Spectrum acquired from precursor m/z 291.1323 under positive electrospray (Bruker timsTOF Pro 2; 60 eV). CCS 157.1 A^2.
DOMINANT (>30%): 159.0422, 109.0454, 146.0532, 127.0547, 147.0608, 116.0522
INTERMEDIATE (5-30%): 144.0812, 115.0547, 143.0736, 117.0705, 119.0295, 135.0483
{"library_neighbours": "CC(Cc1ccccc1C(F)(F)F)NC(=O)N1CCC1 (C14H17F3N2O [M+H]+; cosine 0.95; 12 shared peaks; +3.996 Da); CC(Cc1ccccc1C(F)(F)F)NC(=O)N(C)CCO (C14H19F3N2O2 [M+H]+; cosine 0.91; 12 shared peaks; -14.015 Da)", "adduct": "[M+H]+", "candidate_formulas": "C15H21ClF2O (+0.4 ppm), C10H18F4N2O3 (-1.1 ppm), C13H17F3N2O2 (+2.8 ppm), C8H20F2N4O3S (+9.0 ppm); 27 CHNOPSFCl formulas within 10 ppm", "formula": "C13H17F3N2O2", "fragments": "159.0422 C8H6F3+; 147.0608 C10H8F+; 144.0812 C10H10N+; 119.0295 C8H4F+; 115.0547 C9H7+; 109.0454 C7H6F+", "smiles": "CC(Cc1ccccc1C(F)(F)F)NC(=O)NCCO"}
